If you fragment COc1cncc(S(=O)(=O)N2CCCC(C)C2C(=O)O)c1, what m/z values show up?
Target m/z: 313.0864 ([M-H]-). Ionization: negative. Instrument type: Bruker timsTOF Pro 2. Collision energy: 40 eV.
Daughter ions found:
mzs = [108.0452,172.0070,93.0216]
intensities = [999,428,405]
Collision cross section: 164.9
